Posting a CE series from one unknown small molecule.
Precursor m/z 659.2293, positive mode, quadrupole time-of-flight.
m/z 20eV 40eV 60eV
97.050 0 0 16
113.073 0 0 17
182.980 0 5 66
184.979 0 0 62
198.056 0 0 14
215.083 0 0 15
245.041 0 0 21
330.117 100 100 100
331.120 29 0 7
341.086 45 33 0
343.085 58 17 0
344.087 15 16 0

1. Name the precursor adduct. [2M+H]+
2. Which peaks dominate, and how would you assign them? 330.117 C13H15F3N5O2+
3. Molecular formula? C13H14F3N5O2
4. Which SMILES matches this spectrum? NC1CCN(C(=O)c2cc(Cn3ccc(C(F)(F)F)n3)on2)C1
5. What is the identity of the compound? (3R)-1-(5-{[3-(trifluoromethyl)-1H-pyrazol-1-yl]methyl}-1,2-oxazole-3-carbonyl)pyrrolidin-3-amine
